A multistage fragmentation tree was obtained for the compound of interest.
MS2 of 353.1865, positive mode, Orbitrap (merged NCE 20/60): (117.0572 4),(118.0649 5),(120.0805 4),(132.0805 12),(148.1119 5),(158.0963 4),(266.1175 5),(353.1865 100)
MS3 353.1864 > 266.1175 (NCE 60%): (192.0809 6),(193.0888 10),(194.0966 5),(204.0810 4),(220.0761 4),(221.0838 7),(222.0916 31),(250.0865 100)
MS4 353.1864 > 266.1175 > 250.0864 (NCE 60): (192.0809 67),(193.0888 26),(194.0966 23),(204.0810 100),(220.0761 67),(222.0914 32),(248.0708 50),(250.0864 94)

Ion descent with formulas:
C21H25N2O3+ -(C4H9NO)-> C17H16NO2+ -(CH4)-> C16H12NO2+
{"adduct": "[M+H]+", "formula": "C21H24N2O3", "np_class": "Alkaloids / Tryptophan alkaloids / Aspidosperma type", "smiles": "COc1cc2c(cc1OC)N1C(=O)CC34C=CCN5CCC2C(CC3)C514"}
